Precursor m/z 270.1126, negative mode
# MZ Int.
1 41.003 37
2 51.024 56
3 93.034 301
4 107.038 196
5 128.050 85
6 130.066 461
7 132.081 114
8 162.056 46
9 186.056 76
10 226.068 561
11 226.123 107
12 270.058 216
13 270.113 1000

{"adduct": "[M-H]-", "candidate_formulas": "C11H18ClN5O (-0.4 ppm), C9H14FN7O2 (+2.1 ppm), C16H17NO3 (-3.6 ppm); 11 CHNOPSFCl formulas within 5 ppm", "formula": "C16H17NO3", "rdbe": "9", "smiles": "c1cc2c(c(C(=O)O)c1)CCN(Cc1occc1C)C2", "instrument": "Orbitrap ID-X, MSn scans merged into one pseudo-MS2", "collision_energy": "merged NCE 20/30/40/60"}
